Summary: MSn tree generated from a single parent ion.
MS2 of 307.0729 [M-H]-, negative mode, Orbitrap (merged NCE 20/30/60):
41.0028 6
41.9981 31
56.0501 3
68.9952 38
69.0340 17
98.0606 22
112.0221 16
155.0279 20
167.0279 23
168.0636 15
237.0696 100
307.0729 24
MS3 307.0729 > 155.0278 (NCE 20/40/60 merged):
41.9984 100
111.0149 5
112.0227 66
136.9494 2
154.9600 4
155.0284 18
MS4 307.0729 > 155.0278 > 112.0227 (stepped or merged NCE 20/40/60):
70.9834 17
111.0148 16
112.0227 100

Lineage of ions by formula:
C12H14F3N2O2S- -(C6H7F3O)-> C6H7N2OS- -(CHNO)-> C5H6NS-
{"formula": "C12H15F3N2O2S", "smiles": "Cc1cscc1NC(=O)N1CCC(O)(C(F)(F)F)CC1"}
